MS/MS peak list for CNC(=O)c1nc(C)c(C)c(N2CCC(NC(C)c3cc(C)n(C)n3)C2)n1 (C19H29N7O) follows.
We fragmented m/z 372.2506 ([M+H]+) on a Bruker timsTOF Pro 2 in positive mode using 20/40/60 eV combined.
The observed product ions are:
- weak (up to 5%): 174.1035 / 205.1097 / 222.1360 / 232.1563
- medium (5 to 30%): 163.0986 / 191.1303 / 233.1422 / 372.2520
- strong (over 30%): 123.0922 / 250.1672
Collision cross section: 194.3
